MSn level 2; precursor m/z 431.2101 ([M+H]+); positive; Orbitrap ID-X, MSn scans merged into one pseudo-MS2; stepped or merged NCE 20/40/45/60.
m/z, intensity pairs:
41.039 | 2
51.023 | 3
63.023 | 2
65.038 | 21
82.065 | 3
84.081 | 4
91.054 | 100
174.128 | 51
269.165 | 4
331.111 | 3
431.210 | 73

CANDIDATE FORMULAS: C19H36F2O4S2 (+1.2 ppm), C18H35FO8S (-2.0 ppm), C22H30N4O3S (-2.4 ppm), C15H30N10OS2 (-4.0 ppm), C17H28ClFN8O2 (+4.8 ppm); 65 CHNOPSFCl formulas within 5 ppm
FORMULA: C22H30N4O3S
FRAGMENTS: 174.128 C12H16N+; 91.054 C7H7+; 65.038 C5H5+
SMILES: CCN1CCCn2cc(S(=O)(=O)NC3CCN(Cc4ccccc4)CC3)cc2C1=O
NAME: N-(1-BENZYLPIPERIDIN-4-YL)-2-ETHYL-1-OXO-1H,2H,3H,4H,5H-PYRROLO[1,2-A][1,4]DIAZEPINE-8-SULFONAMIDE
